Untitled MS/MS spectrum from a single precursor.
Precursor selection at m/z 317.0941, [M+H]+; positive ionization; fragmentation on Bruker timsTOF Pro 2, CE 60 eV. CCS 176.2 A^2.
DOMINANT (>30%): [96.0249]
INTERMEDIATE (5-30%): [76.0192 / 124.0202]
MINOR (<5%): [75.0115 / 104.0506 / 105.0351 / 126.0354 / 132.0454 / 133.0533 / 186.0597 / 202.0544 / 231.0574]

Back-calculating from [M+H]+, 317.0941 - 1.0073 yields a neutral mass of 316.0868 Da.
Accurate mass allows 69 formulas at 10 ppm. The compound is C16H13FN2O4 (+2.8 ppm, 11 rings plus double bonds).
Product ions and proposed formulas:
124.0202 C6H3FNO+, loss of C10H11NO3
96.0249 C5H3FN+, loss of C11H11NO4
Parts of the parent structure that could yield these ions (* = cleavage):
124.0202 *C(=O)c1cncc(F)c1
96.0249 *c1cncc(F)c1
The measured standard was methyl 4-(5-fluoropyridine-3-carbonyl)-3,4-dihydro-2H-1,4-benzoxazine-8-carboxylate (C16H13FN2O4), SMILES COC(=O)c1cccc2c1OCCN2C(=O)c1cncc(F)c1.
